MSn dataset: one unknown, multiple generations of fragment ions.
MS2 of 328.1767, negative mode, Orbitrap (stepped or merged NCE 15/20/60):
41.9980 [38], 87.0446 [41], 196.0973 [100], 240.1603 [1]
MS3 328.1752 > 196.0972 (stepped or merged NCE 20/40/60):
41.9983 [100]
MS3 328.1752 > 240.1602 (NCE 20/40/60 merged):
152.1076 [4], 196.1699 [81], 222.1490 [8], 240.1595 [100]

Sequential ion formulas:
C16H26NO6- -(C6H12O3)-> C10H14NO3-
C16H26NO6- -(C3H4O3)-> C13H22NO3-
adduct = [M-H]-
formula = C16H27NO6
smiles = CC(OC(=O)NCC1(CC(=O)O)CCCCC1)OC(=O)C(C)C
name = Gabapentin enacarbil
